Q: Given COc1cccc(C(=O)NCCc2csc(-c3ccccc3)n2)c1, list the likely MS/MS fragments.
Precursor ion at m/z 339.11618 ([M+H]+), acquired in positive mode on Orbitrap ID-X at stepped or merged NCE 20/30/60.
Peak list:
44.97920 / 3
77.03835 / 4 <C6H5+>
79.05395 / 4 <C6H7+>
85.01043 / 19
92.02544 / 8 <C6H4O+>
95.04891 / 23 <C6H7O+>
105.04449 / 5
107.04894 / 7 <C7H7O+>
125.05950 / 47
135.04407 / 100 <C8H7O2+>
188.05303 / 71 <C11H10NS+>
339.11672 / 36 <C19H19N2O2S+>
